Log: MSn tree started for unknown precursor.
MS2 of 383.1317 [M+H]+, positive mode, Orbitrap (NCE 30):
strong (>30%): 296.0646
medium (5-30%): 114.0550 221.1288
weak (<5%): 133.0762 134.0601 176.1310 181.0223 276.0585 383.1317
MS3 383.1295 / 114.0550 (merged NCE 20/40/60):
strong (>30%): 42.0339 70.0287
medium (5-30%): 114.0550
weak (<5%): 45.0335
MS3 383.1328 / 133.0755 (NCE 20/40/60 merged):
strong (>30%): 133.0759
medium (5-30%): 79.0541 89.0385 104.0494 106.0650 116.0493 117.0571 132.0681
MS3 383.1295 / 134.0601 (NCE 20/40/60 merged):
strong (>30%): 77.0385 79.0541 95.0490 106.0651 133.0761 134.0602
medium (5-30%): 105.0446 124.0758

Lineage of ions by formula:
C17H18F3N4O3+, minus C12H10F3N3O gives C5H8NO2+
C17H18F3N4O3+, minus C9H9F3N2O3 gives C8H9N2+
C17H18F3N4O3+, minus C9H10F3N3O2 gives C8H8NO+
Deduce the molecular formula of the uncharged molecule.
C17H17F3N4O3
Report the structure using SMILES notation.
c1(C(=O)Nc2cccc(C(=O)N3CCOCC3)c2C)cc(C(F)(F)F)[nH]n1
